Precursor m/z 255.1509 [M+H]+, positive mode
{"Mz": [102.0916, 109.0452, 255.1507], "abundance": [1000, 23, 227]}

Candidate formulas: C15H23ClO (-0.5 ppm), C13H19FN2O2 (+2.2 ppm), C11H24FO3P (-4.3 ppm), C8H22N4O3S (+9.3 ppm); 12 CHNOPSFCl formulas within 10 ppm. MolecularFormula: C13H19FN2O2. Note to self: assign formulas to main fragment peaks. 102.0916 C5H12NO+. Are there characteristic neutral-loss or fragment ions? 109.0452 = fluorobenzyl. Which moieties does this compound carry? amide, alcohol, tertiary amine, benzene ring, aryl fluoride. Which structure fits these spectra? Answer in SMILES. c1cc(CNC(=O)CN(CC)CCO)ccc1F. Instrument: Bruker timsTOF Pro 2. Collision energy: 20 eV. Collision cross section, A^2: 161.0.
